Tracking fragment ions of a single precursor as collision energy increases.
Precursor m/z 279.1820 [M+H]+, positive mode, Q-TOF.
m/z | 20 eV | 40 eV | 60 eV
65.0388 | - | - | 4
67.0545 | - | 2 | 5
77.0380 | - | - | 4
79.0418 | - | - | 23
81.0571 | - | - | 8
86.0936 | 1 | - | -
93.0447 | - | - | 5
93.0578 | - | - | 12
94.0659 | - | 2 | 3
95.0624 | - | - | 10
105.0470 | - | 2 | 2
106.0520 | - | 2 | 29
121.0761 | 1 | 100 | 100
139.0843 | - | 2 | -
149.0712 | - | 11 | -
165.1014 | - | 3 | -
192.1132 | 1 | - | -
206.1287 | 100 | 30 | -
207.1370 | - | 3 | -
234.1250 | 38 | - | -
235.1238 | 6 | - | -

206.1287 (C11H16N3O+) rules the low-energy spectrum, and 121.0761 (C7H9N2+) rules the high-energy one.
1. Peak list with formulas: 234.1250 C12H16N3O2+, 206.1287 C11H16N3O+, 149.0712 C8H9N2O+, 121.0761 C7H9N2+, 106.0520 C6H6N2+, 95.0624 C5H7N2+, 79.0418 C5H5N+
2. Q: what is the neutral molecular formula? C14H22N4O2
3. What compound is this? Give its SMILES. CN(C)C(=O)C(C)(C)NC(=O)c1cc(N(C)C)ccn1
